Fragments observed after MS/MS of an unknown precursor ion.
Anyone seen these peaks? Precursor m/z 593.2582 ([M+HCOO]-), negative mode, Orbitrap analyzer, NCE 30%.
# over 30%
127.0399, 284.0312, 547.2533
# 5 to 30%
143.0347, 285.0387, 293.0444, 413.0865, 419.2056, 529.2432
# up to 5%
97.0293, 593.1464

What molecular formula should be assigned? C29H40O10. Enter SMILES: CC1CC(O)C2(O)OC3CC4(C=O)C(CCC5C4CCC4(C)C(O)(C6=CC(=O)OC6)CCC54O)CC3OC2O1.
